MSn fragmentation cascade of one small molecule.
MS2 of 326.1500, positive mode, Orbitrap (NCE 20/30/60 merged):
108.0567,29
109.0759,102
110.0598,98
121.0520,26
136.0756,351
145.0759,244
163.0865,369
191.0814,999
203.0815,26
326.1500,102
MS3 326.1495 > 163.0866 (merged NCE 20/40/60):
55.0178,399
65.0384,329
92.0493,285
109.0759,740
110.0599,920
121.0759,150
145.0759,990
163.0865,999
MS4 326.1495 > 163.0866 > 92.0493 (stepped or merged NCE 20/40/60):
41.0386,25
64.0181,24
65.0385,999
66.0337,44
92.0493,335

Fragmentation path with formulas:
C18H20N3O3+ -(C9H9NO2)-> C9H11N2O+ -(C3H5NO)-> C6H6N+
Question: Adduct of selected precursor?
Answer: [M+H]+
Question: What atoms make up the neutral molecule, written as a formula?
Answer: C18H19N3O3
Question: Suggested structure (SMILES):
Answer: COc1ccc(N2CC(C(=O)Nc3cc(C)ccn3)CC2=O)cc1
Question: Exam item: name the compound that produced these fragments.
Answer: 1-(4-methoxyphenyl)-N-(4-methylpyridin-2-yl)-5-oxopyrrolidine-3-carboxamide
